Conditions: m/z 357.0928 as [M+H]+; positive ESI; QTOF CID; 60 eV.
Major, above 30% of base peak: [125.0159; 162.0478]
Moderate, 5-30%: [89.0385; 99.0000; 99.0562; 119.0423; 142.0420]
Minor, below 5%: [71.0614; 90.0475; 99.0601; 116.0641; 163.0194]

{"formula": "C15H15ClF2N4O2", "smiles": "O=C(Cc1cccc(Cl)c1)N1CCn2c(nn(CC(F)F)c2=O)C1"}
